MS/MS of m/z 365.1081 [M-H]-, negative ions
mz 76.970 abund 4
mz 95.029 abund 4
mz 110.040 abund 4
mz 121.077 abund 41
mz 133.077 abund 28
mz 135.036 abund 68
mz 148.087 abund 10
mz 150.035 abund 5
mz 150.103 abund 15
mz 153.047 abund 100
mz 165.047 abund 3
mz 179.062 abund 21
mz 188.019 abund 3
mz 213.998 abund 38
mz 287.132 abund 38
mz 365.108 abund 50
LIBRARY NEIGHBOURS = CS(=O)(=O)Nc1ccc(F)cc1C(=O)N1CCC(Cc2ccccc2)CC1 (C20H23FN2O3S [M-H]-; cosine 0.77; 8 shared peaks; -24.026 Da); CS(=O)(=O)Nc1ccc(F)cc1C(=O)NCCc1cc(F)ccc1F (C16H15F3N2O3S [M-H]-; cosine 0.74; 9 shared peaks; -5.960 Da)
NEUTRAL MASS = 366.1162
FORMULA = C16H19FN4O3S
FRAGMENTS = 287.132 C15H16FN4O-; 213.998 C8H5FNO3S-; 153.047 C7H6FN2O-; 135.036 C7H4FN2-; 121.077 C7H9N2-
SMILES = CS(=O)(=O)Nc1ccc(F)cc1C(=O)N1CCCC(c2ccn[nH]2)C1
INSTRUMENT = Bruker timsTOF Pro 2
COLLISION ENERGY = 40 eV
CCS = 177.9
